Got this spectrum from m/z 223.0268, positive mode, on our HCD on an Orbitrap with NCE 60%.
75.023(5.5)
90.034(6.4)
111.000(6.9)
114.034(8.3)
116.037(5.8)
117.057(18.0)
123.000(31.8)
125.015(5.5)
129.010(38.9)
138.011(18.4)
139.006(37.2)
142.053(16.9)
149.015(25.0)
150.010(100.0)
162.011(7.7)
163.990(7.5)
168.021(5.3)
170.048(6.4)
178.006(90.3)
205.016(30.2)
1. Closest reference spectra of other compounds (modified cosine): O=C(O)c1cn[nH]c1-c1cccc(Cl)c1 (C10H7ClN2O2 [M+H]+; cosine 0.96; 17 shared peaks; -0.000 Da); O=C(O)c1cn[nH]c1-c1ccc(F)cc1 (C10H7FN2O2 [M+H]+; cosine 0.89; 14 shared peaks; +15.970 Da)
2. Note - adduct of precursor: [M+H]+
3. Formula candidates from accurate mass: C10H7ClN2O2 (-0.4 ppm), C5H10ClF3N2S (-4.5 ppm), C6H8FN2O4P (-4.7 ppm); 11 CHNOPSFCl formulas within 5 ppm
4. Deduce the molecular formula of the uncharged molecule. C10H7ClN2O2
5. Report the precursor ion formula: C10H8ClN2O2+
6. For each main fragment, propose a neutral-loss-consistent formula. 205.016 C10H6ClN2O+; 170.048 C10H6N2O+; 162.011 C9H5ClN+; 142.053 C9H6N2+; 111.000 C6H4Cl+
